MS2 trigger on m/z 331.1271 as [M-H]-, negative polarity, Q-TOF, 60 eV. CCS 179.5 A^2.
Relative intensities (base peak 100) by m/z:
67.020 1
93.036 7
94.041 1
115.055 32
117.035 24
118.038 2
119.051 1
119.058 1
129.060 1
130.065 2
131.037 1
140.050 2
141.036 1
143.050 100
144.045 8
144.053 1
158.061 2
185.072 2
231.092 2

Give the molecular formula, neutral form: C18H18F2N2O2
Structure, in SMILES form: Cc1ccnc(CNC(=O)C2Cc3ccccc3OC2C(F)F)c1
